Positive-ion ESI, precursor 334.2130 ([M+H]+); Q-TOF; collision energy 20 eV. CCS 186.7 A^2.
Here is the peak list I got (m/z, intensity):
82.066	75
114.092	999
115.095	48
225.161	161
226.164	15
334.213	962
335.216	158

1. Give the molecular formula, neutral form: C18H27N3O3
2. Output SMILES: COC1CC(C(=O)N2CCC(Oc3cc(C)ccn3)CC2)N(C)C1
